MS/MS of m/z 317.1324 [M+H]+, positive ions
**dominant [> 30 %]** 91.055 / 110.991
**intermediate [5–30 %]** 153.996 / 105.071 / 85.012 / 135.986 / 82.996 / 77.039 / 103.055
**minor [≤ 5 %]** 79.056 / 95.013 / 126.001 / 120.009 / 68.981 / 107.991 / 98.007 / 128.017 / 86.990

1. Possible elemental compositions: C17H20N2O2S (+1.8 ppm), C15H22FO4P (+3.6 ppm), C9H19ClF2N6O2 (+8.0 ppm); 52 CHNOPSFCl formulas within 10 ppm
2. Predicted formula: C17H20N2O2S
3. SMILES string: CC(C)(CNC(=O)c1cc(C(N)=O)cs1)Cc1ccccc1
4. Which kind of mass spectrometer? Bruker timsTOF Pro 2
5. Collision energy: 60 eV
6. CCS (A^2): 171.8
